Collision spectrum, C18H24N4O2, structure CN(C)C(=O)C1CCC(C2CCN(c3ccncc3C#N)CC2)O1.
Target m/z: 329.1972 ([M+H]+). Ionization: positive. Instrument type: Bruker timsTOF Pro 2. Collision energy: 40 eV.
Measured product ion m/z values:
s (over 30%): 132.056 [C7H6N3+],256.145 [C15H18N3O+] | m (5 to 30%): 72.045 [C3H6NO+],107.086 [C8H11+],114.092 [C6H12NO+],120.056 [C6H6N3+],146.072 [C8H8N3+],212.118 [C13H14N3+],228.150 [C14H18N3+],238.134 [C15H16N3+],329.198 [C18H25N4O2+] | w (up to 5%): 195.092 [C13H11N2+]
